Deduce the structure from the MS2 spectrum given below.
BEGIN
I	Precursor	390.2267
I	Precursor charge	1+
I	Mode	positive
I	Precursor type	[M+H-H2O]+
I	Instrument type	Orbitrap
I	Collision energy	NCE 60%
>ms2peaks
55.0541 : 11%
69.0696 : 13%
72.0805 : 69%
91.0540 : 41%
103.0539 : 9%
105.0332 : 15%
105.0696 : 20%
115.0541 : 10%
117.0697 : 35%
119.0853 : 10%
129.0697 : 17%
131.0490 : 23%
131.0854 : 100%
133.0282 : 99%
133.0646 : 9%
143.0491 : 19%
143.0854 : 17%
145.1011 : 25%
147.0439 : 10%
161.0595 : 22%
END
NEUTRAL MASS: 407.2308
PRECURSOR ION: C22H32NO5+
FRAGMENTS: 133.0282 C8H5O2+; 131.0854 C10H11+; 72.0805 C4H10N+
DIAGNOSTIC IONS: 72.0805 = valine immonium
FORMULA: C22H33NO6
RDBE: 7
CLASS: Organoheterocyclic compounds > Naphthofurans
NP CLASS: Terpenoids > Sesquiterpenoids > Drimane sesquiterpenoids
GROUPS: ester, lactone, amide, alcohol
SMILES: CC(=O)NC(C(=O)OC1CCC(C)(C)C2CC=C3C(=O)OCC3(O)C12C)C(C)C
NAME: Berkedrimane B
REPORTED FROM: Penicillium solitum
